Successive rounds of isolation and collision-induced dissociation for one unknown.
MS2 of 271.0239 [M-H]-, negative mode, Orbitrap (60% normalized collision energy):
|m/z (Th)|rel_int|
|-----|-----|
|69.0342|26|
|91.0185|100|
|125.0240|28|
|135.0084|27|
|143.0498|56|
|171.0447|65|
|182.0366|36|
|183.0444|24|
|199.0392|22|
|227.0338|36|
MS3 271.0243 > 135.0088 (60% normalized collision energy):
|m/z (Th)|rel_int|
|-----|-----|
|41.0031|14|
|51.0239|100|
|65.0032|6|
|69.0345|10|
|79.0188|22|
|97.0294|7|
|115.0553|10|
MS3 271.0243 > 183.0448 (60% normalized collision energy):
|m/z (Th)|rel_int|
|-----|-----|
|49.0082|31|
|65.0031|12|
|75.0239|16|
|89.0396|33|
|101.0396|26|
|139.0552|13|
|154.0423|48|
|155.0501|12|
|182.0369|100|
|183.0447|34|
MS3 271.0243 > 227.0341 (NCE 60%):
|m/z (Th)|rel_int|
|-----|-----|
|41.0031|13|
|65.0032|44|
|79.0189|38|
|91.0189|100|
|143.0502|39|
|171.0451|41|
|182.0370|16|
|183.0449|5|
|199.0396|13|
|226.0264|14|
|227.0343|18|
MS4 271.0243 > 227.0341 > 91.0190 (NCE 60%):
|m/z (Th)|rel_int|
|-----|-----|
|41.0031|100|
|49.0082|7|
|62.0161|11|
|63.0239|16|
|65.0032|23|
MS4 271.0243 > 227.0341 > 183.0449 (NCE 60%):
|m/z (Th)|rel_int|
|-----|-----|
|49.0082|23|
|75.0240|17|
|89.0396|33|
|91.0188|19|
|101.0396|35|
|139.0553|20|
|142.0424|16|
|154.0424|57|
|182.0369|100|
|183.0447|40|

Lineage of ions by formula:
C14H7O6- -(C2O4)-> C12H7O2-
C14H7O6- -(CO2)-> C13H7O4- -(CO2)-> C12H7O2-
formula	C14H8O6
class	1-benzopyrans
smiles	O=C(O)c1cc(O)c2c(=O)c3cc(O)ccc3oc2c1
